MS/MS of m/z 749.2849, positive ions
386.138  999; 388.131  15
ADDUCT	[2M+Na]+
FORMULA	C20H18FN5O
INSTRUMENT	Bruker timsTOF Pro 2
COLLISION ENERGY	20/40/60 eV combined
CCS	266.1
